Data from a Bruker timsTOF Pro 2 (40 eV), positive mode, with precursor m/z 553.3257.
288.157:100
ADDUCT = [2M+Na]+
FORMULA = C15H23NO3
FRAGMENTS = 288.157 C15H23NNaO3+
